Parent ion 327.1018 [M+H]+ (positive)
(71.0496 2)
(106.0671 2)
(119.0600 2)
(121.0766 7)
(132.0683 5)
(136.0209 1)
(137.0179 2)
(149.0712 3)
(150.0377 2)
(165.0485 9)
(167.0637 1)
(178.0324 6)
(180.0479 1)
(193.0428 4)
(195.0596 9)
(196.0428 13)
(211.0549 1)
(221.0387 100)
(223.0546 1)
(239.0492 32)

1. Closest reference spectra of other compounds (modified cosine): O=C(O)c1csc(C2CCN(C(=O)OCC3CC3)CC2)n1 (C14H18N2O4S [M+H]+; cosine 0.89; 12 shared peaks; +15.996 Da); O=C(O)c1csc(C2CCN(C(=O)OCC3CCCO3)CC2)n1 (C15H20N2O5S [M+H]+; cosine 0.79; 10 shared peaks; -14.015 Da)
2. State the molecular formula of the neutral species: C14H18N2O5S
3. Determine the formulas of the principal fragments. 239.0492 C10H11N2O3S+, 221.0387 C10H9N2O2S+, 196.0428 C9H10NO2S+
4. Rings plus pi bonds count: 7
5. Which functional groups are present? carboxylic acid; carbamate; piperidine; thiazole
6. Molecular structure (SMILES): C(=O)(O)c1csc(C2CCN(C(=O)OC3CCOC3)CC2)n1
7. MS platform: Bruker timsTOF Pro 2
8. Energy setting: 40 eV
9. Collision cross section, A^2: 166.4
